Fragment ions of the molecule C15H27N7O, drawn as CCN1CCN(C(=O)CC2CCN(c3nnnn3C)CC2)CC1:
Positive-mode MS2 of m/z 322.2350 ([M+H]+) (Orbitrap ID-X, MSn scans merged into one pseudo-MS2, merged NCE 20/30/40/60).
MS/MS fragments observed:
322.2346; 0.614 (C15H28N7O+)
294.2288; 0.223
238.1913; 0.112 (C13H24N3O+)
236.1758; 1.000 (C13H22N3O+)
180.1131; 0.265
141.1022; 0.152 (C7H13N2O+)
138.1025; 0.273
126.0913; 0.168 (C7H12NO+)
115.1230; 0.347 (C6H15N2+)
113.1073; 0.189 (C6H13N2+)
94.0652; 0.136 (C6H8N+)
86.0964; 0.113 (C5H12N+)
84.0682; 0.115 (C4H8N2+)
82.0651; 0.546 (C5H8N+)
80.0494; 0.117 (C5H6N+)
72.0808; 0.139 (C4H10N+)
